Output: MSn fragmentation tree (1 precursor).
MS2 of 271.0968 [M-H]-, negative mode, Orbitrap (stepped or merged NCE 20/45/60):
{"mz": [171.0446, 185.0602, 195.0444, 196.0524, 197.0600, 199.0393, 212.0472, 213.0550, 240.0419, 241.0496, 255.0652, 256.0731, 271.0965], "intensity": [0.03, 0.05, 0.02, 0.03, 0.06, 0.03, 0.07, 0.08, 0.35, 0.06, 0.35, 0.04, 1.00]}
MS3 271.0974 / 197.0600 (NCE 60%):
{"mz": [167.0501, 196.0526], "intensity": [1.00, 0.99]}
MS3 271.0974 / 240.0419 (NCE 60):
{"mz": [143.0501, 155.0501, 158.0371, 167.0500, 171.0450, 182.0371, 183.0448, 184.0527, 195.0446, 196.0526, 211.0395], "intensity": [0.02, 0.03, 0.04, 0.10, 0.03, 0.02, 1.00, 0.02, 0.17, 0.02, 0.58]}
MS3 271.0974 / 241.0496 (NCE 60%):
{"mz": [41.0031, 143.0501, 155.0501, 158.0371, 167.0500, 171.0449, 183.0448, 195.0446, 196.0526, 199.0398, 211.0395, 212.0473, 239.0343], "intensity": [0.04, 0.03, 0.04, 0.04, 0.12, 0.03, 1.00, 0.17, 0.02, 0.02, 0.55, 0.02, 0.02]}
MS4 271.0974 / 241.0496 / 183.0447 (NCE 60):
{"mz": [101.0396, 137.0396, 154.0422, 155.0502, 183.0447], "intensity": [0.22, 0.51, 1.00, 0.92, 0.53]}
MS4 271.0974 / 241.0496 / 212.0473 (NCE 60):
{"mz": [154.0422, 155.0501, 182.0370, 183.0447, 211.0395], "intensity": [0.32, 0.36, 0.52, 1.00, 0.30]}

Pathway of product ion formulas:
C16H15O4-, minus C3H6O2 gives C13H9O2-
C16H15O4-, minus C2H7 gives C14H8O4-
C16H15O4-, minus C2H6 gives C14H9O4-, minus C2H2O2 gives C12H7O2-
C16H15O4-, minus C2H6 gives C14H9O4-, minus CHO gives C13H8O3-
1. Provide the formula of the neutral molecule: C16H16O4
2. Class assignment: Stilbenes
3. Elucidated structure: COc1cc(C=Cc2ccc(O)c(O)c2)cc(OC)c1
4. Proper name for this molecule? 3'-Hydroxypterostilbene
5. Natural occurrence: Sphaerophysa salsula
